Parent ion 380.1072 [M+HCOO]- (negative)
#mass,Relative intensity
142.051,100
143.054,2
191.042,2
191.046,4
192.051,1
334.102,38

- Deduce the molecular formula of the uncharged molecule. C13H16F3N3O4
- Losses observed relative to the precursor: CH2O2 (formic acid from the adduct) to 334.102
- Which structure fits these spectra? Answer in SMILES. O=C(Nc1cccn(CC(F)(F)F)c1=O)NC1(CO)CCOC1
- MS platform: Bruker timsTOF Pro 2
- Energy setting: 20 eV
- Collision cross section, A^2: 243.3
